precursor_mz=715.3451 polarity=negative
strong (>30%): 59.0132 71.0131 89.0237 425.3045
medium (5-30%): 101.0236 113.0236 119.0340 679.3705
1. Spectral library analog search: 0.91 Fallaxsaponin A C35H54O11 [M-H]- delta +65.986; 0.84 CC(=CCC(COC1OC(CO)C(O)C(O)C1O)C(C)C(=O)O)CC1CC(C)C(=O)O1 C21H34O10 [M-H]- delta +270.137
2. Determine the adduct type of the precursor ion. [M+Cl]-
3. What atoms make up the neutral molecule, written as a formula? C36H56O12
4. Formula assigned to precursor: C36H56ClO12-
5. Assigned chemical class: Prenol lipids
6. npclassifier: Terpenoids; Triterpenoids
7. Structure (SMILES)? C1(OC2C(O)CC3(C)C(CCC4(C)C3CC=C3C5CC(C)(C)CCC5(C(=O)O)CCC34CO)C2(C)C(=O)O)OC(CO)C(O)C(O)C1O
8. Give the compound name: Tenuifolin
9. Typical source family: Polygalaceae
10. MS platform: Orbitrap ID-X
11. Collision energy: merged NCE 15/20/60
